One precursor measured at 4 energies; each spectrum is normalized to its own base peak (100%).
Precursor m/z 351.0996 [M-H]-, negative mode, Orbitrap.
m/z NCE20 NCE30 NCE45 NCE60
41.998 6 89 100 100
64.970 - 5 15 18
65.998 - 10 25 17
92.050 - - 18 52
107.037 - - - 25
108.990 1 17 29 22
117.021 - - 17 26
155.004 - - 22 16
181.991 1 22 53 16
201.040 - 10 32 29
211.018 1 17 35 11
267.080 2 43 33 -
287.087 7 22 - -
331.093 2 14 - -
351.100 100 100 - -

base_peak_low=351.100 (C14H18F3N2O3S-); base_peak_high=41.998 (CNO-)
What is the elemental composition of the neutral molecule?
C14H19F3N2O3S
Can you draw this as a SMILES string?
CCCCN(C)S(=O)(=O)c1ccc(NC(=O)CC(F)(F)F)cc1
